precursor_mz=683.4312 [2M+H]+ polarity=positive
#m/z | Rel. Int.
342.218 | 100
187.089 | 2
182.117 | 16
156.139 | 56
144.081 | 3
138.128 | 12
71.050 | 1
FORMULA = C20H27N3O2
FRAGMENTS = 342.218 C20H28N3O2+; 182.117 C10H16NO2+; 156.139 C9H18NO+
RDBE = 9
SMILES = O=C(NCCc1cccc2[nH]ccc12)N1CCC(C2CCCO2)CC1
INSTRUMENT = Bruker timsTOF Pro 2
COLLISION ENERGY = stepped 20/40/60 eV
CCS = 264.0
